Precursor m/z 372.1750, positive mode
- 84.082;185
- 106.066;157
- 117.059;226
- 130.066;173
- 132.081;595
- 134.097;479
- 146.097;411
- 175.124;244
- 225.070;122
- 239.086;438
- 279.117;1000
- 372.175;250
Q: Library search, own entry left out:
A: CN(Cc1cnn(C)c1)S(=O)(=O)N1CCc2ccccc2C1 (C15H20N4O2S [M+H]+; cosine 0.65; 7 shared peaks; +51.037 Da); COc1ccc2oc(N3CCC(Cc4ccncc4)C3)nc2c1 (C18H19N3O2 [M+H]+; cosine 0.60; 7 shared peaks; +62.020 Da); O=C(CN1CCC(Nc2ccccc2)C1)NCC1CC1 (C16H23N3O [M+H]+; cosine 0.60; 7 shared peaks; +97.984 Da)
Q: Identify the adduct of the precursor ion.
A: [M+H]+
Q: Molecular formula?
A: C20H25N3O2S
Q: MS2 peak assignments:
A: 279.117 C14H19N2O2S+, 134.097 C9H12N+, 132.081 C9H10N+
Q: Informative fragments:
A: 84.082 = tetrahydropyridinium (piperidine type)
Q: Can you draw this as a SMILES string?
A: O=S(=O)(N1CCc2ccccc2C1)N1CCCC(Nc2ccccc2)C1
Q: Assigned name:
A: N-phenyl-1-(1,2,3,4-tetrahydroisoquinoline-2-sulfonyl)piperidin-3-amine
Q: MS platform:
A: Bruker timsTOF Pro 2
Q: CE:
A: 20/40/60 eV combined
Q: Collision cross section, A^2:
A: 187.1
